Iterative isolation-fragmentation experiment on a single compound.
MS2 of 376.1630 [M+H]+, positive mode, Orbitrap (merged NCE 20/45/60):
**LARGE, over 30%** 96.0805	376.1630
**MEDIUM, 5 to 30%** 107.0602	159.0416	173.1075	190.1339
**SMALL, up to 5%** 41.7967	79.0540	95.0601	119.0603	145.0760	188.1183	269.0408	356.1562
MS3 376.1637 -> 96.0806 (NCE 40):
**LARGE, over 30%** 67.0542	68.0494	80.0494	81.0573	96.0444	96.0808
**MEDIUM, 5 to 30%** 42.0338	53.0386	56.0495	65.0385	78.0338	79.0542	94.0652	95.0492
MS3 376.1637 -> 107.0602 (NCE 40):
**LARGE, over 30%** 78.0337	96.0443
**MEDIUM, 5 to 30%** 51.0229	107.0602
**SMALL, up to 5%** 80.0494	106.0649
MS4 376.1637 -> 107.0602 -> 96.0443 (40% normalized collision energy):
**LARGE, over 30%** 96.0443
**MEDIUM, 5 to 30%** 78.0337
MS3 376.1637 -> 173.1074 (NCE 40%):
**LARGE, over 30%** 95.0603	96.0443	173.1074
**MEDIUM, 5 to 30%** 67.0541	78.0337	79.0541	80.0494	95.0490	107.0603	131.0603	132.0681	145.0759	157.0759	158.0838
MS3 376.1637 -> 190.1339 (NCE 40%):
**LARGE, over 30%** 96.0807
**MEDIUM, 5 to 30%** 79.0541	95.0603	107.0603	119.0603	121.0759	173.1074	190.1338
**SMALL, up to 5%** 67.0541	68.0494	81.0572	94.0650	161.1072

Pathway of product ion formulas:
C20H21F3N3O+ -(C14H11F3N2O)-> C6H10N+
C20H21F3N3O+ -(C14H14F3NO)-> C6H7N2+
C20H21F3N3O+ -(C9H8F3NO)-> C11H13N2+
C20H21F3N3O+ -(C9H5F3O)-> C11H16N3+
1. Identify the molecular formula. C20H20F3N3O
2. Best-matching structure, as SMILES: O=C(Cc1cccc(C(F)(F)F)c1)N1CCC2CN(c3ccccn3)CC21
